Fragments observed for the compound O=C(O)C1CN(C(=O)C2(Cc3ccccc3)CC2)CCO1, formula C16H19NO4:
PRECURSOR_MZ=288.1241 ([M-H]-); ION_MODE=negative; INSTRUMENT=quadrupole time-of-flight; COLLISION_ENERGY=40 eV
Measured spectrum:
strong (>30%): 175.077
medium (5-30%): 86.024 216.105
CCS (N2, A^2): 167.7
